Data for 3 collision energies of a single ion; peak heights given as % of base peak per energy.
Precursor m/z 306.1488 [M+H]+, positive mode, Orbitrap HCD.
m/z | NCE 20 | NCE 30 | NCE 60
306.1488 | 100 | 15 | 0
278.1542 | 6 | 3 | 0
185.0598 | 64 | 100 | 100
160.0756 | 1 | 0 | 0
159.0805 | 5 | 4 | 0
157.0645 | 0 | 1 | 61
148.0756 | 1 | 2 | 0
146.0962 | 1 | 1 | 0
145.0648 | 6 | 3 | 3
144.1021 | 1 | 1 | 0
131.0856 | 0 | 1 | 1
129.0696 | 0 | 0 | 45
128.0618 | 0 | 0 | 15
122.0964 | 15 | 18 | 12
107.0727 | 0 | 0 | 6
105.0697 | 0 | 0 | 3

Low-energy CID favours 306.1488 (C20H20NO2+), whereas high-energy CID favours 185.0598 (C12H9O2+).
fragments	185.0598 C12H9O2+; 157.0645 C11H9O+; 129.0696 C10H9+; 128.0618 C10H8+; 122.0964 C8H12N+
formula	C20H19NO2
smiles	Cc1ccc(C)c(NC(=O)C2=Cc3ccc(C)cc3OC=C2)c1
name	N-(2,5-dimethylphenyl)-8-methyl-1-benzoxepine-4-carboxamide
